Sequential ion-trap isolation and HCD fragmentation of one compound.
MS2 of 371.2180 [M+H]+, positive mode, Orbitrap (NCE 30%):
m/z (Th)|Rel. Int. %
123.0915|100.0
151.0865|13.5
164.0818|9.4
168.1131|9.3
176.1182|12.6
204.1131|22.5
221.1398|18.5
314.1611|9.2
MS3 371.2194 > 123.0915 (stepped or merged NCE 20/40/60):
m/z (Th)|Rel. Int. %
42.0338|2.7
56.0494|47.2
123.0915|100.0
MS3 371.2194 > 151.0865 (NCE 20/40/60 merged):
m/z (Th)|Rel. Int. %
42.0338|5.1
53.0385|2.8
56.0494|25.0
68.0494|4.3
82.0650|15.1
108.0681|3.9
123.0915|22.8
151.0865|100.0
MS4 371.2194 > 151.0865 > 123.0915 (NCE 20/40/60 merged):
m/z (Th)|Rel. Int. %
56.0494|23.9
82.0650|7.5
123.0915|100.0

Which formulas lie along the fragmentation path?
C19H27N6O2+ -(C12H16N4O2)-> C7H11N2+
C19H27N6O2+ -(C11H16N4O)-> C8H11N2O+ -(CO)-> C7H11N2+
What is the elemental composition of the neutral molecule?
C19H26N6O2
In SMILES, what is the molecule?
Cc1nn(C)c(C)c1CC(=O)NC1CC(=O)N(C2CC2)C1c1ccnn1C
